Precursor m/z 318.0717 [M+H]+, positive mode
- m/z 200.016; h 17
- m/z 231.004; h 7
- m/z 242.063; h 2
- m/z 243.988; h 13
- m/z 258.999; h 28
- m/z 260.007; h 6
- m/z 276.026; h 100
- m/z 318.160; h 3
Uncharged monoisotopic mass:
317.0657
Give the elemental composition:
C15H15N3OS2
Which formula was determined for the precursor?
C15H16N3OS2+
Annotate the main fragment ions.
276.026 C12H10N3OS2+, 258.999 C12H7N2OS2+, 243.988 C12H6NOS2+
Which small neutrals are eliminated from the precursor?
C3H6 (propene) to 276.026
Which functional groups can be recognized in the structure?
thioether; benzene ring; thiophene; pyrimidine
Library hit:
3-amino-2-(isopropylsulfanyl)-6-phenylthieno[2,3-d]pyrimidin-4(3H)-one
Propose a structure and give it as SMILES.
CC(C)Sc1nc2sc(-c3ccccc3)cc2c(=O)n1N
Which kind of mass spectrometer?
Orbitrap ID-X
Collision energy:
NCE 30%
